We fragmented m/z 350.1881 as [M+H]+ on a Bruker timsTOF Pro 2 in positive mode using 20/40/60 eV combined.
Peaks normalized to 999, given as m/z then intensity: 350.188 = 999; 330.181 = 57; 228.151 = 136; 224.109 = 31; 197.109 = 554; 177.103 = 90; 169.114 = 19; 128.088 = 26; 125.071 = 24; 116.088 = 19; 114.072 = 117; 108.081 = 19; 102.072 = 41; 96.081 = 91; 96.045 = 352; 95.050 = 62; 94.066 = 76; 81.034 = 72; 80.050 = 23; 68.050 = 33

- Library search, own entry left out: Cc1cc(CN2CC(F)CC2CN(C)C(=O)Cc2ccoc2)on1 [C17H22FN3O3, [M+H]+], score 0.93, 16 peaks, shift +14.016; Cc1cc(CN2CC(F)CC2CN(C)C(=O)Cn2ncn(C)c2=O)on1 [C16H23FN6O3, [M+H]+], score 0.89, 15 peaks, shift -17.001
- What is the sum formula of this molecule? C18H24FN3O3
- Note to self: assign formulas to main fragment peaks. 228.151 C11H19FN3O+, 197.109 C10H14FN2O+, 96.045 C5H6NO+
- Putative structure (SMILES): Cc1cc(CN2CC(F)CC2CN(C)C(=O)CCc2ccoc2)on1
